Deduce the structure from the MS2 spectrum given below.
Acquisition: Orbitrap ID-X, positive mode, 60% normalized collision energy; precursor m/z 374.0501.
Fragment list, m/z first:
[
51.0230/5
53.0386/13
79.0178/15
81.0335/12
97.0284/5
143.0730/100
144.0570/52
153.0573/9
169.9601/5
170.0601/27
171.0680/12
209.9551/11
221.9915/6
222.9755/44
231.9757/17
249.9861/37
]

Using [M+H]+, the arithmetic 374.0501 - 1.0073 gives 373.0428 Da for M.
The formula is C17H16BrN3O2 (+0.6 ppm, RDBE 11).
Which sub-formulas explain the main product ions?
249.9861 C11H9BrNO+, loss of C6H8N2O
231.9757 C11H7BrN+, loss of C6H10N2O2
171.0680 C11H9NO+, loss of C6H8BrN2O
170.0601 C11H8NO+, loss of C6H9BrN2O
153.0573 C11H7N+, loss of C6H10BrN2O2
143.0730 C10H9N+, loss of C7H8BrN2O2
81.0335 C5H5O+, loss of C12H12BrN3O
79.0178 C5H3O+, loss of C12H14BrN3O
53.0386 C4H5+, loss of C13H12BrN3O2
Interpreted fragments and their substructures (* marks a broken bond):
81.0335 *Cc1ccc(*)o1
79.0178 *Cc1ccc(*)o1
The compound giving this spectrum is N-(3-bromophenyl)-5-[(3,5-dimethyl-1H-pyrazol-1-yl)methyl]-2-furamide, C17H16BrN3O2, SMILES Cc1cc(C)n(Cc2ccc(C(=O)Nc3cccc(Br)c3)o2)n1.
